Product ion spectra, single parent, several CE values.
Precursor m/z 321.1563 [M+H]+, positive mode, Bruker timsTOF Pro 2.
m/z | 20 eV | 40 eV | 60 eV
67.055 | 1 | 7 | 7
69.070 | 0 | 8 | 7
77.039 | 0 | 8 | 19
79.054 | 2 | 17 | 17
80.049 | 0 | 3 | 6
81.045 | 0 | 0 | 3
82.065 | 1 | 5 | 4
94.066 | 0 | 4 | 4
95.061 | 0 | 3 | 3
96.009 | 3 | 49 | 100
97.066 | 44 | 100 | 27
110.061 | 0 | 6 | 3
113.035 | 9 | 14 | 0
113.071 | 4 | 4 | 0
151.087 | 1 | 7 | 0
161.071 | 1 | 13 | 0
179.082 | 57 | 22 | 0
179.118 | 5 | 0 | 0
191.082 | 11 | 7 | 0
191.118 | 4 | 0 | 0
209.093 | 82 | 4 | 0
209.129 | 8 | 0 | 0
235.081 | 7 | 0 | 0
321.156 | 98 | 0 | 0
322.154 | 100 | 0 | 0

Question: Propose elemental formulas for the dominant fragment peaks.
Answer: 209.093 C10H13N2O3+, 191.082 C10H11N2O2+, 179.082 C9H11N2O2+, 161.071 C9H9N2O+, 113.035 C4H5N2O2+, 97.066 C6H9O+, 96.009 C4H2NO2+, 79.054 C6H7+
Question: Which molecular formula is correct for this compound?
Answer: C15H20N4O4
Question: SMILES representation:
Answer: CC(C)c1noc(C(NC(=O)c2ccon2)C2CCOCC2)n1
Question: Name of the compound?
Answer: N-[(oxan-4-yl)[3-(propan-2-yl)-1,2,4-oxadiazol-5-yl]methyl]-1,2-oxazole-3-carboxamide
